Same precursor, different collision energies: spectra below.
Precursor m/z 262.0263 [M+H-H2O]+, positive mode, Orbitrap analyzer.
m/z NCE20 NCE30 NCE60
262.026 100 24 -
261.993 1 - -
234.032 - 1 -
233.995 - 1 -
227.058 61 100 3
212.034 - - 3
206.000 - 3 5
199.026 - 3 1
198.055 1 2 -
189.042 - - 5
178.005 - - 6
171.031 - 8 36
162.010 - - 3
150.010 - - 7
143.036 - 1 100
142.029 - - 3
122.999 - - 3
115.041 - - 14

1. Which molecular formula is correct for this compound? C13H10ClNO4
2. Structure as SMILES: O=C(O)c1c[nH]cc1-c1cc(Cl)c2c(c1)OCCO2
